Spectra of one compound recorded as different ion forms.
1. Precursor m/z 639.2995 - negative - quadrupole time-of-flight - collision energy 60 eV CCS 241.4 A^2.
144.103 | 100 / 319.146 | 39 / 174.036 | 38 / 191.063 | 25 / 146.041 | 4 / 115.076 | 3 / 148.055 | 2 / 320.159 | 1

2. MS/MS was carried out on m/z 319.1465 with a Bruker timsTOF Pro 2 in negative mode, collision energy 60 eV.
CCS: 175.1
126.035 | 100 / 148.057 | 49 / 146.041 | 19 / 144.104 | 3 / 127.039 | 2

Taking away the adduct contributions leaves 320.1534 from 639.2995 as [2M-H]-, 320.1538 from 319.1465 as [M-H]-.
Formula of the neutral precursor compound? C17H21FN2O3
Which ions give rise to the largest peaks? from the [M-H]- precursor, 148.057 C9H7FN-; 146.041 C9H5FN-; 126.035 C9H4N-
Structure, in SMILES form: C(C)C(CC)(CNC(=O)Cc1c[nH]c2ccc(F)cc12)C(=O)O
What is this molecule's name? 2-ethyl-2-{[2-(5-fluoro-1H-indol-3-yl)acetamido]methyl}butanoic acid
